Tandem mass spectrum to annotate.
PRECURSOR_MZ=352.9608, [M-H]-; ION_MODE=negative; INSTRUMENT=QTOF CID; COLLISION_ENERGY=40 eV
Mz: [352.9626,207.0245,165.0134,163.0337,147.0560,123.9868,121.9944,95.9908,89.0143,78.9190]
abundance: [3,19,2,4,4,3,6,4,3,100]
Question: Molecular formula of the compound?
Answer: C13H11BrN2O3S
Question: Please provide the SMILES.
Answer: O=C(Nc1sccc1C(=O)NC1CC1)c1ccc(Br)o1
